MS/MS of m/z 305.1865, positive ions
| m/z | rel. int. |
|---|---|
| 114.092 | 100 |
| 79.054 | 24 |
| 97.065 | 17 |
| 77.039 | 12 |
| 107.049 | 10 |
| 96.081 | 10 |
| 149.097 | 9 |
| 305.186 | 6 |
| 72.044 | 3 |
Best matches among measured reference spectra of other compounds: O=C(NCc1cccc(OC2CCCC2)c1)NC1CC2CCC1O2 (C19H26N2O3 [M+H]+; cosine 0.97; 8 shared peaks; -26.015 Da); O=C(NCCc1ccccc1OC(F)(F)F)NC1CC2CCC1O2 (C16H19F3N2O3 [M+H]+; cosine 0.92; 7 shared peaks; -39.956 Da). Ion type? [M+H]+. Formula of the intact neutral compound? C17H24N2O3. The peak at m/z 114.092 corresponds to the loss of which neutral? C11H13NO2. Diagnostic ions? 77.039 = phenyl. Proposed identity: 3-{7-oxabicyclo[2.2.1]heptan-2-yl}-1-[(3-propoxyphenyl)methyl]urea. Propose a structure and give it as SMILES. O(CCC)c1cccc(CNC(=O)NC2CC3CCC2O3)c1. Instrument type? Bruker timsTOF Pro 2. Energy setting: stepped 20/40/60 eV. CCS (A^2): 176.7.
